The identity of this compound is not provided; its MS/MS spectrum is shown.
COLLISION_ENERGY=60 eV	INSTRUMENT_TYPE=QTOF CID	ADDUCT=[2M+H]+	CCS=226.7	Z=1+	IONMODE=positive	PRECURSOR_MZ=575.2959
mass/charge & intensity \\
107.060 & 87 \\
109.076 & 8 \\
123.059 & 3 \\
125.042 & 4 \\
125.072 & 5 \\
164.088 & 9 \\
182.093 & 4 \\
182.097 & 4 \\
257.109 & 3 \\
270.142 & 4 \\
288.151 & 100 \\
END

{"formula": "C16H18FN3O", "smiles": "CN(Cc1ccc(N)nc1)C(=O)CCc1ccccc1F", "name": "N-[(6-aminopyridin-3-yl)methyl]-3-(2-fluorophenyl)-N-methylpropanamide"}
